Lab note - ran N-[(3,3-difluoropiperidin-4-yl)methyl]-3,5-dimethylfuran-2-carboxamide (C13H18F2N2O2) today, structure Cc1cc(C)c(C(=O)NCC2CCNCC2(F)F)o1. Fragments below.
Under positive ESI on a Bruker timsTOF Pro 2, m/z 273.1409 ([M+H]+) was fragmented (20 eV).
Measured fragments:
97.066 5
102.072 2
114.072 25
123.045 100
134.078 9
140.071 11
152.071 4
177.084 10
224.109 13
233.129 10
253.135 49
273.142 43
CCS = 162.8
